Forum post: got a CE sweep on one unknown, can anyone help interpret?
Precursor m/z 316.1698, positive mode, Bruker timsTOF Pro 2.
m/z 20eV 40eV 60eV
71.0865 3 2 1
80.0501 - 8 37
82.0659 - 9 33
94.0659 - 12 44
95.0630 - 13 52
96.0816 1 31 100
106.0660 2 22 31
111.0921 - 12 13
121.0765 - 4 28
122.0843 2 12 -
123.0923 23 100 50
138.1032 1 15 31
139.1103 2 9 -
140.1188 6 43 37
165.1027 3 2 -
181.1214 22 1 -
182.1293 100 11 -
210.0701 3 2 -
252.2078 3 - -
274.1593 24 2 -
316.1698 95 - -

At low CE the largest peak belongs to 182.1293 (C9H16N3O+); by high CE, 96.0816 (C6H10N+) is largest.
1. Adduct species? [M+H]+
2. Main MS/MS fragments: 274.1593 C12H24N3O2S+; 182.1293 C9H16N3O+; 140.1188 C7H14N3+; 138.1032 C7H12N3+; 123.0923 C7H11N2+; 122.0843 C7H10N2+; 121.0765 C7H9N2+; 111.0921 C6H11N2+
3. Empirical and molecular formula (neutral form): C14H25N3O3S
4. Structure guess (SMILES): CCC(C)CS(=O)(=O)N1CCCC(Cc2noc(C)n2)C1
